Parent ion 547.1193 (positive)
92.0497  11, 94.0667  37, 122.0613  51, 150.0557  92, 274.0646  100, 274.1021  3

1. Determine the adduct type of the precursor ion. [2M+H]+
2. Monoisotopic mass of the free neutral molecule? 273.0572
3. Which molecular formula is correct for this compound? C13H11N3O2S
4. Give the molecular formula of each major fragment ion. 274.0646 C13H12N3O2S+; 122.0613 C7H8NO+; 94.0667 C6H8N+; 92.0497 C6H6N+
5. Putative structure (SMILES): Cc1ccn(Cc2nc(-c3ccsc3)no2)c(=O)c1
6. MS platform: Bruker timsTOF Pro 2
7. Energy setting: 20/40/60 eV combined
